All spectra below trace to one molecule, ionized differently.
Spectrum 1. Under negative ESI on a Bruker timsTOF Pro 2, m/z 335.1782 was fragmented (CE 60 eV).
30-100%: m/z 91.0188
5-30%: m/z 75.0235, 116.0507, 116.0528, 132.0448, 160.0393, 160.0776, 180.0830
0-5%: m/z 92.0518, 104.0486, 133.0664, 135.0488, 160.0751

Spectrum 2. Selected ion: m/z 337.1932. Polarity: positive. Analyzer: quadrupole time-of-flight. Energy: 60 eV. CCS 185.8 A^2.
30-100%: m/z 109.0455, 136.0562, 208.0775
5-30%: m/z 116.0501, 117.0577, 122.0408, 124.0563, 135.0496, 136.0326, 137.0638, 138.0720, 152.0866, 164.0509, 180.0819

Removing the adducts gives 336.1855 from 335.1782 as [M-H]-, 336.1859 from 337.1932 as [M+H]+.
Q: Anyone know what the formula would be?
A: C18H25FN2O3
Q: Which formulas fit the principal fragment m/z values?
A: from the [M-H]- precursor, 180.0830 C10H11FNO-; 160.0393 C9H6NO2-; 132.0448 C8H6NO-; 116.0507 C8H6N-; 75.0235 C6H3-
Q: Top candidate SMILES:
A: O=C(NC(CO)C1CCCC1)c1ccc(N2CCOCC2)c(F)c1
Q: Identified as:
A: N-(1-cyclopentyl-2-hydroxyethyl)-3-fluoro-4-(morpholin-4-yl)benzamide
